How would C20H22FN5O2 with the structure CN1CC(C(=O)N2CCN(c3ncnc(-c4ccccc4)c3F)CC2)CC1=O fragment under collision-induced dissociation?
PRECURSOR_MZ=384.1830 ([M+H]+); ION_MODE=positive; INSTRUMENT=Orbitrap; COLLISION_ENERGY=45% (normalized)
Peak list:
44.049 43 C2H6N+
70.065 5 C4H8N+
98.060 29 C5H8NO+
124.076 18 C7H10NO+
126.055 15 C6H8NO2+
195.113 8 C10H15N2O2+
216.093 39 C12H11FN3+
242.109 34 C14H13FN3+
243.104 6 C13H12FN4+
259.135 39 C14H16FN4+
313.146 100 C17H18FN4O+
341.140 40 C18H18FN4O2+
384.183 24 C20H23FN5O2+
